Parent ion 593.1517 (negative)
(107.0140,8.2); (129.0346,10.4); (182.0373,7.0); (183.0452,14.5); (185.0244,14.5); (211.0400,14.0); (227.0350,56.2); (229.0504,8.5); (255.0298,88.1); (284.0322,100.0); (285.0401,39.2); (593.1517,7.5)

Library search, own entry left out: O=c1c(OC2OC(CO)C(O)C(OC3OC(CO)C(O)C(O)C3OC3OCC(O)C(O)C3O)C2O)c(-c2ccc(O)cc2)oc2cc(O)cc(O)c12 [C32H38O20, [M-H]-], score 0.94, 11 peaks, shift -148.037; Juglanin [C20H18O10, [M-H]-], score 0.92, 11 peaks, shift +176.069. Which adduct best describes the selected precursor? [M-H]-. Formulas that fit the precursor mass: C27H30O15 (+0.9 ppm), C26H28F2N4O8S (-1.0 ppm), C31H24FN6O4P (+1.5 ppm), C17H35Cl2F3N6O7S (-4.6 ppm), C16H31F4N4O13P (+4.8 ppm); 455 CHNOPSFCl formulas within 5 ppm. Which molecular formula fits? C27H30O15. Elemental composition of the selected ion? C27H29O15-. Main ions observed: 285.0401 C15H9O6-; 284.0322 C15H8O6-; 255.0298 C14H7O5-; 107.0140 C6H3O2-. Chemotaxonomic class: Flavonoid glycosides. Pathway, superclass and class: Shikimates and Phenylpropanoids; Flavonoids; Flavonols. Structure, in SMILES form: CC1OC(OCC2OC(Oc3c(-c4ccc(O)cc4)oc4cc(O)cc(O)c4c3=O)C(O)C(O)C2O)C(O)C(O)C1O. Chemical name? Kaempferol 3-robinobioside. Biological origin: Ginkgo biloba, Camellia sinensis and others. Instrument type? Orbitrap ID-X, MSn scans merged into one pseudo-MS2. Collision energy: stepped or merged NCE 20/40/45/60.
